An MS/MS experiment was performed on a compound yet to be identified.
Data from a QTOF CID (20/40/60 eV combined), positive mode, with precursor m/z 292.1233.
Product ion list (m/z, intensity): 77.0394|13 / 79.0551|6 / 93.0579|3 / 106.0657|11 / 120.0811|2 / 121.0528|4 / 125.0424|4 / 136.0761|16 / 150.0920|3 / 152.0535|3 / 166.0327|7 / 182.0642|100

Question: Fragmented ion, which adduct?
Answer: [M+H]+
Question: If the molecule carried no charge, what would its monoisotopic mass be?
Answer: 291.1154
Question: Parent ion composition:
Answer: C13H18N5OS+
Question: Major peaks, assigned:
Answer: 182.0642 C9H12NOS+, 136.0761 C8H10NO+, 106.0657 C7H8N+
Question: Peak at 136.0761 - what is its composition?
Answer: C8H10NO+
Question: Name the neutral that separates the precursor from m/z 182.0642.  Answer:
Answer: C4H6N4
Question: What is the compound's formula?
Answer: C13H17N5OS
Question: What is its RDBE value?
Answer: 8
Question: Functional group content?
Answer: methoxy, thioether, pyridine
Question: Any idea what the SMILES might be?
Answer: C=CCn1nnnc1SCc1ncc(C)c(OC)c1C
